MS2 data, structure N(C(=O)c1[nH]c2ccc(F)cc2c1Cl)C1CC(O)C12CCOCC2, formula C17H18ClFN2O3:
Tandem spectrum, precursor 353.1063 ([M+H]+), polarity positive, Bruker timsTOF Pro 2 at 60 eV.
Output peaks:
77.040 70
79.055 35
91.055 64 C7H7+
93.071 39
105.070 44 C8H9+
140.991 999
168.002 993 C8H4ClFN+
195.997 407 C9H4ClFNO+
CCS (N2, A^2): 178.2
